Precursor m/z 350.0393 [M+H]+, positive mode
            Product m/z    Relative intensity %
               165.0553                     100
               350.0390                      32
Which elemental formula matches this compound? C16H16BrNO3. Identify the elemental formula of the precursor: C16H17BrNO3+. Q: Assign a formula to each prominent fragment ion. 165.0553 C9H9O3+. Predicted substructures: amide, methoxy, benzene ring, aryl bromide. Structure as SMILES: N(C(=O)c1c(OC)cccc1OC)c1ccc(Br)cc1C. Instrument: Bruker timsTOF Pro 2. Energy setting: 20 eV. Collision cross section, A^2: 167.9.
